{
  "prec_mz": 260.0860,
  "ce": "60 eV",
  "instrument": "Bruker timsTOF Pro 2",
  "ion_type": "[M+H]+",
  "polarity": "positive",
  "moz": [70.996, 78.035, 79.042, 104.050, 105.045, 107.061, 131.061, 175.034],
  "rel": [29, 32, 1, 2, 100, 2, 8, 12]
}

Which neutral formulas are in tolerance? C10H14FN3O2S (-1.4 ppm), C13H13N3OS (+3.1 ppm), C10H11F6N (-3.3 ppm), C12H18ClNOS (-4.0 ppm), C7H16Cl2FN5 (+7.9 ppm); 26 CHNOPSFCl formulas within 10 ppm. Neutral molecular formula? C13H13N3OS. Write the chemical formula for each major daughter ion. 175.034 C9H7N2S+, 78.035 C5H4N+. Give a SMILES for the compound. c1ccc(-c2nc(CC(=O)NCC=C)cs2)nc1.
